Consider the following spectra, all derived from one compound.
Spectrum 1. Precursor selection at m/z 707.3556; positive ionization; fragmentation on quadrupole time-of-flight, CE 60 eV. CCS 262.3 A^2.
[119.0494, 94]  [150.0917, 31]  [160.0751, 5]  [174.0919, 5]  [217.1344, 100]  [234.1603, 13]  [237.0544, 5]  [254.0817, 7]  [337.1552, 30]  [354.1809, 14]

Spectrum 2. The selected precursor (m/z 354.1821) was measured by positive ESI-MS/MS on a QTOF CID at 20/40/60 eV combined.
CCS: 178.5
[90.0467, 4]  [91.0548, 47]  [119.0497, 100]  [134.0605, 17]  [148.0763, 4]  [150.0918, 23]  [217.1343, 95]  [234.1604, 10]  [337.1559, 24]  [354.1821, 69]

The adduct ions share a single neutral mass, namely 353.1742 from 707.3556 as [2M+H]+, 353.1748 from 354.1821 as [M+H]+.
FORMULA: C20H23N3O3
FRAGMENTS: from the [2M+H]+ precursor, 354.1809 C20H24N3O3+, 337.1552 C20H21N2O3+, 217.1344 C13H17N2O+, 150.0917 C9H12NO+, 119.0494 C8H7O+
SMILES: CN(C(=O)c1cccc(COc2ccccc2C(N)=O)c1)C1CCNC1
